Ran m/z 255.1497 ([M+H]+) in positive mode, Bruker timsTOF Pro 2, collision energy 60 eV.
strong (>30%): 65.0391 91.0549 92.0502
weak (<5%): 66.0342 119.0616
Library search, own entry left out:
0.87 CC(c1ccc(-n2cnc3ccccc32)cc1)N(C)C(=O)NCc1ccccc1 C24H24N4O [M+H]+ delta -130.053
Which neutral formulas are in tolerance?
C16H18N2O (+2.0 ppm), C15H23ClO (-5.2 ppm), C12H24ClFO2 (-9.7 ppm); 13 CHNOPSFCl formulas within 10 ppm
Formula:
C16H18N2O
Which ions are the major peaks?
92.0502 C6H6N+, 91.0549 C7H7+
Going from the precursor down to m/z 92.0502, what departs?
C10H13NO
Anything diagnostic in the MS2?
91.0549 = benzyl/tropylium
Anyone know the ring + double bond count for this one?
9
Which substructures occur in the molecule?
amide, benzene ring, pyridine
Deduced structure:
Cc1cccc(C(=O)NCCCc2ccccc2)n1
